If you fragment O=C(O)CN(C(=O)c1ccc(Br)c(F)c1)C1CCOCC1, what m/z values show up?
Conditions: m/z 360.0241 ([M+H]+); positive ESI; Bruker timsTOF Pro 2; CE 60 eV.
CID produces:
x:94.022, ab:15 | x:152.934, ab:3 | x:172.940, ab:100 | x:190.950, ab:2 | x:200.940, ab:64
CCS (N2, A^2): 170.3
